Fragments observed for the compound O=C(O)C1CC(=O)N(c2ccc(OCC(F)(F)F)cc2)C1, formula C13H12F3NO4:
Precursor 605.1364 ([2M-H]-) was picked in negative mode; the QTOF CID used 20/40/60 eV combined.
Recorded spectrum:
tall, 30-100%: 302.065 [C13H11F3NO4-]
medium, 5-30%: 99.009 [C4H3O3-], 134.025 [C7H4NO2-], 175.064 [C10H9NO2-], 258.075 [C12H11F3NO2-]
short, 0-5%: 272.054 [C12H9F3NO3-]
Ion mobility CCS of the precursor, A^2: 223.6
